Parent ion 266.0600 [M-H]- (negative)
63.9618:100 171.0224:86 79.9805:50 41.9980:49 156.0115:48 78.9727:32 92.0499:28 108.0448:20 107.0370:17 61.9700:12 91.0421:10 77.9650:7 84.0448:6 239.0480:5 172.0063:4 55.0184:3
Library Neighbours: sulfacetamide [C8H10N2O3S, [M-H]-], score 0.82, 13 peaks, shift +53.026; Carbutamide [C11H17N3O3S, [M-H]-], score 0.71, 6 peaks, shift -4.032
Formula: C11H13N3O3S
Fragments: 171.0224 C6H7N2O2S-; 156.0115 C6H6NO2S-; 92.0499 C6H6N-; 91.0421 C6H5N-; 79.9805 H2NO2S-; 78.9727 HNO2S-; 63.9618 O2S-; 61.9700 NOS-
Class: Benzenoids > Benzene and substituted derivatives > Benzenesulfonamides
Name: sulfisoxazole
Smiles: Cc1noc(NS(=O)(=O)c2ccc(N)cc2)c1C
Instrument: Orbitrap ID-X
Collision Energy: 60% (normalized)
